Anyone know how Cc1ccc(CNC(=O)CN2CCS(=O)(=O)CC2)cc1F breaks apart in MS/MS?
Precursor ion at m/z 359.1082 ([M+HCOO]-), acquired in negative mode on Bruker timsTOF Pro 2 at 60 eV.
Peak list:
- 78.9856 ; intensité 31 CH3O2S-
- 89.0397 ; intensité 13 C7H5-
- 90.9855 ; intensité 3 C2H3O2S-
- 109.0460 ; intensité 100 C7H6F-
- 123.0608 ; intensité 4 C8H8F-
- 166.0681 ; intensité 3 C9H9FNO-
- 195.0945 ; intensité 47 C10H12FN2O-
